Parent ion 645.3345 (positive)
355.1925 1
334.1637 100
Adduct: [2M+Na]+
Formula: C16H25NO5
Instrument: Bruker timsTOF Pro 2
Collision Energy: stepped 20/40/60 eV
Ccs: 237.9
